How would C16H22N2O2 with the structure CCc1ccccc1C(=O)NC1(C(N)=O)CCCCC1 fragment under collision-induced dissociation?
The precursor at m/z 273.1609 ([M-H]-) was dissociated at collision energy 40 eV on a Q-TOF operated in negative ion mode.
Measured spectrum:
<m_z>116.049 148.078 167.081 167.086 199.087 228.137 255.150 273.159</m_z>
<rel>9 64 39 56 14 18 100 32</rel>
<assignment>"C8H6N-" "C9H10NO-" "C8H11N2O2-" "" "C12H11N2O-" "C15H18NO-" "C16H19N2O-" "C16H21N2O2-"</assignment>
